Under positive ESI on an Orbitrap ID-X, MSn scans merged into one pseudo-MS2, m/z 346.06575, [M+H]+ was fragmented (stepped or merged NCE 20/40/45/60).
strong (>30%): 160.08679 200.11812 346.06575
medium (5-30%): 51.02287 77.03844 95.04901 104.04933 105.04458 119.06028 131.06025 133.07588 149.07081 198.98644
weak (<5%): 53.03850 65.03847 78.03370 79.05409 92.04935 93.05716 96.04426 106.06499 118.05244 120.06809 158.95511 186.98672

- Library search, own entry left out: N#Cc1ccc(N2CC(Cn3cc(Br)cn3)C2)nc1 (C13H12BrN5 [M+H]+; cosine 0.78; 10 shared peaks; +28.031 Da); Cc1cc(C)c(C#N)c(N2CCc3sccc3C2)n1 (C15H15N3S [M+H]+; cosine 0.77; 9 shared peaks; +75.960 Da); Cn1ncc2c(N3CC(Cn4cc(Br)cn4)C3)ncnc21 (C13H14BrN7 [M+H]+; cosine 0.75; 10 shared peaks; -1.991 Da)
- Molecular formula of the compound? C15H16BrN5
- What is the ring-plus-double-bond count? 10
- Molecular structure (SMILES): n1cc(Br)cn1CC1CN(c2nc(C)cc(C)c2C#N)C1
